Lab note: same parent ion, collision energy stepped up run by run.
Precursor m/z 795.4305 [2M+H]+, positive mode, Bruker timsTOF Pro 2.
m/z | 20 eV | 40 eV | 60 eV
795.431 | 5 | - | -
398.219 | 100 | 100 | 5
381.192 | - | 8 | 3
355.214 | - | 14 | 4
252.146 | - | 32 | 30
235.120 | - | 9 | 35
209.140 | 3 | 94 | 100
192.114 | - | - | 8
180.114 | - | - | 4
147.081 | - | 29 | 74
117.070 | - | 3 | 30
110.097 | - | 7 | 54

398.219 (C21H28N5O3+) is most intense at low collision energy but is overtaken by 209.140 (C10H17N4O+) at high collision energy.
1. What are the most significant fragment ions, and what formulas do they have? 398.219 C21H28N5O3+, 252.146 C11H18N5O2+, 235.120 C11H15N4O2+, 209.140 C10H17N4O+, 147.081 C10H11O+, 117.070 C9H9+, 110.097 C7H12N+
2. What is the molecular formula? C21H27N5O3
3. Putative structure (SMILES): Cn1c(C2C(C3CC3)CCN2C(=O)NCc2ccc3c(c2)COCC3)n[nH]c1=O
